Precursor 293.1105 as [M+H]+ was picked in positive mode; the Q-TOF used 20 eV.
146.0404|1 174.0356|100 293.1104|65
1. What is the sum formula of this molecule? C15H14F2N2O2
2. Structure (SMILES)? O=C(c1cc(F)cc2cccnc12)N1CCOC(CF)C1
